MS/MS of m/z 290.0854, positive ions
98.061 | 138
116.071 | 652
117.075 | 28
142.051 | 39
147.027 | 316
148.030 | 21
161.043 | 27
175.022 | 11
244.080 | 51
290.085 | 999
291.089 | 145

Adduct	[M+H]+
Formula	C15H15NO3S
Neutral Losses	CH2O2 (formic acid (or H2O + CO)) to 244.080
Groups	carboxylic acid, amide, benzene ring, pyrrolidine, thiophene
Smiles	O=C(O)C1CCN(C(=O)Cc2csc3ccccc23)C1
Instrument	Bruker timsTOF Pro 2
Collision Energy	20 eV
Ccs	165.5
